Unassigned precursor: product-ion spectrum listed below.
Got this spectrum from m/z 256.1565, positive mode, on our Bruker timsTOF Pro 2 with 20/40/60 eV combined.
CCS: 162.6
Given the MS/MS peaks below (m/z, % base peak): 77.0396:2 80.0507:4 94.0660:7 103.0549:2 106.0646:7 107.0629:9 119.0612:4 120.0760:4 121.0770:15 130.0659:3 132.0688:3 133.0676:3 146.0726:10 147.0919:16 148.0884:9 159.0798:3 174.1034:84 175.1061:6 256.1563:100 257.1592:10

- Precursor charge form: [M+H-H2O]+
- What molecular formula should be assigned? C14H19N5O
- Can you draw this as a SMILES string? Cc1cccc2c(NCCNC(=O)N(C)C)ncnc12
